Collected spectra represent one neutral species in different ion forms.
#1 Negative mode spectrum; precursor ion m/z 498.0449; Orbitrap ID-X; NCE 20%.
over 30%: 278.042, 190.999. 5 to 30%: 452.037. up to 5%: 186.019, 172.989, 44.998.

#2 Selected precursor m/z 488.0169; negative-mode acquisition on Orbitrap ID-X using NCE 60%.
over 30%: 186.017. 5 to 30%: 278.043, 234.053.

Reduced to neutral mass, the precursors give 453.0467 from 498.0449 as [M+HCOO]-; 453.0475 from 488.0169 as [M+Cl]-.
Formula: C18H13F6NO4S
Fragments: from the [M+HCOO]- precursor, 190.999 C4H6F3O3S-
Class: Diphenylethers
Name: BAY 59-3074
Smiles: C(F)(F)(F)c1cccc(Oc2cccc(OS(=O)(=O)CCCC(F)(F)F)c2)c1C#N
